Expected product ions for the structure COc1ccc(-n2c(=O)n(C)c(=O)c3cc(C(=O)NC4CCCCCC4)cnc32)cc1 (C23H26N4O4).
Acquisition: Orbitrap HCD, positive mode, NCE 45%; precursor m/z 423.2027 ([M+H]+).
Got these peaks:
strong (>30%): 112.111 312.097 244.115 310.082 327.108 243.112
medium (5-30%): 270.086 55.054 255.075 253.060 216.084 215.081 284.102 203.081 423.202 227.081
